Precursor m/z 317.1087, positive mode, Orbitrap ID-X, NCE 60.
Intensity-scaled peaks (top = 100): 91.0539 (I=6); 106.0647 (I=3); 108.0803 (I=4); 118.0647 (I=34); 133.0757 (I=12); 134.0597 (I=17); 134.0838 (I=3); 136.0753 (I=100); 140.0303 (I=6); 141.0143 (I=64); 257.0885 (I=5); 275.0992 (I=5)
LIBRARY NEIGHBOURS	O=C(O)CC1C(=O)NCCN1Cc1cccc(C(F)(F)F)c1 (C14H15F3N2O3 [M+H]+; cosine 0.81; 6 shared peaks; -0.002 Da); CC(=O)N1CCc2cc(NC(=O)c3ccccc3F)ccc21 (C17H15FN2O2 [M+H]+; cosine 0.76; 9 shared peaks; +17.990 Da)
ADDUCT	[M+H]+
CANDIDATE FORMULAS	C17H14F2N2O2 (-2.9 ppm), C8H16F3N6O2P (-3.2 ppm), C10H19F2N2O5P (+4.6 ppm); 31 CHNOPSFCl formulas within 5 ppm
FORMULA	C17H14F2N2O2
PRECURSOR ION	C17H15F2N2O2+
SMILES	CC(=O)N1CCc2ccc(NC(=O)c3c(F)cccc3F)cc21
